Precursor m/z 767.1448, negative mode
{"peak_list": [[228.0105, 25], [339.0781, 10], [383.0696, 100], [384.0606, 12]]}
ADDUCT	[2M-H]-
FORMULA	C17H15F3N2O3S
SMILES	O=C(O)C1CCCN(C(=O)c2csc(-c3cccc(C(F)(F)F)c3)n2)C1
INSTRUMENT	Bruker timsTOF Pro 2
COLLISION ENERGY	20/40/60 eV combined
CCS	254.0
